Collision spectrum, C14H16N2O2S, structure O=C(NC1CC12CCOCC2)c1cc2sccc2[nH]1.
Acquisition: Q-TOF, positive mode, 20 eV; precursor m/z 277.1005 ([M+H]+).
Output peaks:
277.1016 (9), 167.0282 (2), 150.0010 (100), 136.0223 (3), 128.1074 (23),
124.0230 (3), 111.0805 (5), 110.0965 (3)
